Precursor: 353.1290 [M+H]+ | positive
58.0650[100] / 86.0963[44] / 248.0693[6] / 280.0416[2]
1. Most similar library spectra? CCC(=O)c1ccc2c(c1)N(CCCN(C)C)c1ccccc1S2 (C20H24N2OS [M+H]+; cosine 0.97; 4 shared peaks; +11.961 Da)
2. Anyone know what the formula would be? C18H19F3N2S
3. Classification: Organoheterocyclic compounds > Benzothiazines > Phenothiazines
4. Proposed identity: triflupromazine
5. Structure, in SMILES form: c1cccc2c1N(CCCN(C)C)c1cc(C(F)(F)F)ccc1S2
6. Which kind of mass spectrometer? Orbitrap ID-X
7. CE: 60% (normalized)
